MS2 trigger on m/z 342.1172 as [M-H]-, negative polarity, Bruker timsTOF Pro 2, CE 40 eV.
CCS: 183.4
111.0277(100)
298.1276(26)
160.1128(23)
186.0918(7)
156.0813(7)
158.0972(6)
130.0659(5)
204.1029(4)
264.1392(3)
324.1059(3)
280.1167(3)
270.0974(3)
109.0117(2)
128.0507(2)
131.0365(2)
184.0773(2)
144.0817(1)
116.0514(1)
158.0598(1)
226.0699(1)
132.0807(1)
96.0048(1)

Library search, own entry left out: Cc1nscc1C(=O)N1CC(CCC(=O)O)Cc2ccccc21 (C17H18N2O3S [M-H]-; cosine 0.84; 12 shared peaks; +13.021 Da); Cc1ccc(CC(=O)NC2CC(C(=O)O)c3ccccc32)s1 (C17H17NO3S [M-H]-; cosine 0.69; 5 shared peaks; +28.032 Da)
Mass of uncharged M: 343.1242
Neutral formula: C19H21NO3S
Structure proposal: Cc1cc(C(=O)N2CC(CCC(=O)O)Cc3ccccc32)c(C)s1
